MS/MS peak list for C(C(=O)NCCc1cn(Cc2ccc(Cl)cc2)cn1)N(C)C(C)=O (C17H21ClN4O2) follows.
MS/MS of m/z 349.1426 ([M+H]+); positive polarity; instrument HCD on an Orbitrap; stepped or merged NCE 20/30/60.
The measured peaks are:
44.0493 , 48 / 86.0597 , 19 / 114.0547 , 57 / 125.0150 , 100 / 219.0684 , 17 / 236.0949 , 71 / 307.1322 , 7 / 349.1423 , 21
